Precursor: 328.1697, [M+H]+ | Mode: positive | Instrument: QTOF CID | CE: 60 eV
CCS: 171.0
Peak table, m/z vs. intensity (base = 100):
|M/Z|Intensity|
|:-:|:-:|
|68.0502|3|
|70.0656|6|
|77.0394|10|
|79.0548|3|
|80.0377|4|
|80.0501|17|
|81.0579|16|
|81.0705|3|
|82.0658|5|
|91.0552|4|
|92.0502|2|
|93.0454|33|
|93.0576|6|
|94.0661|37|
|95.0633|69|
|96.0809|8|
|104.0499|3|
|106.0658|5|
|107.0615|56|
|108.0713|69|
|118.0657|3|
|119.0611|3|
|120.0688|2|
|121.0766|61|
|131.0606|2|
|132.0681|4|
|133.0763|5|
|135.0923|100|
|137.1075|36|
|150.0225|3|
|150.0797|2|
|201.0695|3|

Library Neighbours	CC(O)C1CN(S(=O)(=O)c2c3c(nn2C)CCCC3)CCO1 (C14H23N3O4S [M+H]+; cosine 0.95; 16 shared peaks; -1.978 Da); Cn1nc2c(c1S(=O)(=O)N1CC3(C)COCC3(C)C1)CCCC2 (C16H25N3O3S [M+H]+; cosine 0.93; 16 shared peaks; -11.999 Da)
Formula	C15H25N3O3S
Diagnostic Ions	70.0656 = pyrrolinium (proline/pyrrolidine immonium)
Rdbe	5
Smiles	CC(C)OC1CCN(S(=O)(=O)c2c3c(nn2C)CCCC3)C1
